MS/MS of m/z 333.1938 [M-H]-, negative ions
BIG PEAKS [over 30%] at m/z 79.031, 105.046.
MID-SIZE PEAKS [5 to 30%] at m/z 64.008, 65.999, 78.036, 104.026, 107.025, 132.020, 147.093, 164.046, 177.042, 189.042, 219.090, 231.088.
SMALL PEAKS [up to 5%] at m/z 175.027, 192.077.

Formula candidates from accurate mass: C17H26N4O3 (+1.8 ppm), C15H28F2N4S (+2.4 ppm), C17H34O2S2 (+3.2 ppm); 21 CHNOPSFCl formulas within 10 ppm. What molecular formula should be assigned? C17H26N4O3. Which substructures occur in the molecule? methoxy; nitrile; pyrimidine. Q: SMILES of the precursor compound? C(C)C1(CC)C(Nc2c(C#N)c(=O)n(C)c(=O)n2C)C(C)C1OC. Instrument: Bruker timsTOF Pro 2. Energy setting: 60 eV. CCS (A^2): 182.3.
